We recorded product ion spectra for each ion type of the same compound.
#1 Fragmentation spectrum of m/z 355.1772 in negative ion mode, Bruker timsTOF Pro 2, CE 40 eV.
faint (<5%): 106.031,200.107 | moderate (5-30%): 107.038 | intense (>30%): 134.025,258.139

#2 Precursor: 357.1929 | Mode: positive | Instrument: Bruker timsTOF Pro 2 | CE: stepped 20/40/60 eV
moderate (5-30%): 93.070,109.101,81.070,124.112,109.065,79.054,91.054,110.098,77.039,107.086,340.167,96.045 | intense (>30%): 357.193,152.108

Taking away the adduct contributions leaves 356.1845 from 355.1772 as [M-H]-; 356.1856 from 357.1929 as [M+H]+.
Q: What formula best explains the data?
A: C19H24N4O3
Q: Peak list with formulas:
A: from the [M-H]- precursor, 258.139 C15H18N2O2-, 134.025 C7H4NO2-
Q: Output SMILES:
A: Cc1noc(COc2ccc(NC(=O)CC3CC4CCC(C3)N4)cc2)n1
